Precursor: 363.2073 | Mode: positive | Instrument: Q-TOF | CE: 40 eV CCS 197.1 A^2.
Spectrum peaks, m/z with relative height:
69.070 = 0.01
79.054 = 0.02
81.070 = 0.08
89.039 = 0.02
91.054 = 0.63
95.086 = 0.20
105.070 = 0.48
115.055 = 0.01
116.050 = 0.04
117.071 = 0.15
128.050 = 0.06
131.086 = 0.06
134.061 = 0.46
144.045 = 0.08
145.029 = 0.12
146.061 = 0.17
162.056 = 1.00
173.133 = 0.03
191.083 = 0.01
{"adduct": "[M+H]+", "formula": "C23H26N2O2", "smiles": "CC1(c2ccccc2)CCC(NC(=O)C2CNC(=O)c3ccccc32)CC1"}
